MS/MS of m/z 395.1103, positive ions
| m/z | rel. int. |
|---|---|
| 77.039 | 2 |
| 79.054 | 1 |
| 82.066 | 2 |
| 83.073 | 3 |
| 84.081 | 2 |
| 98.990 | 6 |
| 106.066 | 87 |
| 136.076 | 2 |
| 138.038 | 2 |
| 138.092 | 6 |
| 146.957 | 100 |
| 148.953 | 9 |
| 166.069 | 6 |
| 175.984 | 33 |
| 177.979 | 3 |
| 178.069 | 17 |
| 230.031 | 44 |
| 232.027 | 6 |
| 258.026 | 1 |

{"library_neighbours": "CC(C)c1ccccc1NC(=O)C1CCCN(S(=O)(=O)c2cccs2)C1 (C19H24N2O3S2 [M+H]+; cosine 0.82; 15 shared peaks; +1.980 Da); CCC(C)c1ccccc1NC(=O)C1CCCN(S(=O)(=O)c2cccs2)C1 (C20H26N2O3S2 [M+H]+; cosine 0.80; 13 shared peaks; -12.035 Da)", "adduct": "[M+H]+", "candidate_formulas": "C18H22N2O4S2 (+2.3 ppm), C16H11FN10O2 (-5.1 ppm), C15H24Cl2N4O2S (+8.4 ppm); 188 CHNOPSFCl formulas within 10 ppm", "formula": "C18H22N2O4S2", "diagnostic_ions": "84.081 = tetrahydropyridinium (piperidine type), 77.039 = phenyl", "smiles": "COCc1ccc(NC(=O)C2CCCN(S(=O)(=O)c3cccs3)C2)cc1", "instrument": "Bruker timsTOF Pro 2", "collision_energy": "40 eV", "ccs": "192.3"}
